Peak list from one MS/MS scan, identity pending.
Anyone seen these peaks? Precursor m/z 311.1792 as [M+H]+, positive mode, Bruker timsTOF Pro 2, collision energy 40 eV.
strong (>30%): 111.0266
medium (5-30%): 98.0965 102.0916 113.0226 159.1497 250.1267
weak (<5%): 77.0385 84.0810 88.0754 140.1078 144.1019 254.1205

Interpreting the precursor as [M+H]+ gives M = 311.1792 - 1.0073, i.e. 310.1719 Da.
25 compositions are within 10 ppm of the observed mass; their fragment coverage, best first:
C9H23FN8OS +6.3 ppm, 93%
C16H26N2O2S +1.4 ppm, 92%
C14H25F3N2S +9.2 ppm, 70%
Equal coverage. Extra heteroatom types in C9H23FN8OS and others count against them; C16H26N2O2S stands (+1.4 ppm, RDBE 5).
Subformula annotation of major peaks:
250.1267 C14H20NOS+, loss of C2H7NO
159.1497 C8H19N2O+, loss of C8H8OS
111.0266 C6H7S+, loss of C10H20N2O2
102.0916 C5H12NO+, loss of C11H15NOS
98.0965 C6H12N+, loss of C10H15NO2S
The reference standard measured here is 1-[(3R,5S)-4-(2-hydroxyethyl)-3,5-dimethylpiperazin-1-yl]-3-(5-methylthiophen-2-yl)propan-1-one, C16H26N2O2S, Cc1ccc(CCC(=O)N2CC(C)N(CCO)C(C)C2)s1.
